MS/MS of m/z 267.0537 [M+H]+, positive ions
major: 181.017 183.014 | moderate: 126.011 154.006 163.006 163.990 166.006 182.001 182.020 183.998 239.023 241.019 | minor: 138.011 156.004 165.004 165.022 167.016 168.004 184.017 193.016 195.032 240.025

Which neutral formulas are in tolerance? C12H11ClN2O3 (+2.3 ppm), C10H16ClO4P (-3.9 ppm), C12H14Cl2F2 (+8.9 ppm); 39 CHNOPSFCl formulas within 10 ppm
MolecularFormula: C12H11ClN2O3
Mass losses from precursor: C2H4 (ethylene) to 239.023
Structure, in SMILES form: c1c(Cl)ccc2ncn(CC(=O)OCC)c(=O)c12
Instrument: Bruker timsTOF Pro 2
Which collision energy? 40 eV
Collision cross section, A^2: 158.4
